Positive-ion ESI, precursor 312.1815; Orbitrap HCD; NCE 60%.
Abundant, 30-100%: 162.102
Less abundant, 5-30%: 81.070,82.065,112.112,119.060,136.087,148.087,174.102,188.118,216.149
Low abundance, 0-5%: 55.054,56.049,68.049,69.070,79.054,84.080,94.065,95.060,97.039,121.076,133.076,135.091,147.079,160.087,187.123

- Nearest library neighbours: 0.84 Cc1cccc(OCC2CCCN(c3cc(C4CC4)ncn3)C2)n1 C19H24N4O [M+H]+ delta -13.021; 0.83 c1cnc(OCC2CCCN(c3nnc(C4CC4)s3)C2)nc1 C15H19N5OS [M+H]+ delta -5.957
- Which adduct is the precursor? [M+H]+
- Theoretical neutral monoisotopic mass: 311.1746
- Formula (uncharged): C17H21N5O
- What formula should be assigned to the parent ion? C17H22N5O+
- What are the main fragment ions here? 216.149 C13H18N3+, 162.102 C9H12N3+, 119.060 C7H7N2+
- Deduced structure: c1cnc(OCC2CCCN(c3ccnc(C4CC4)n3)C2)nc1
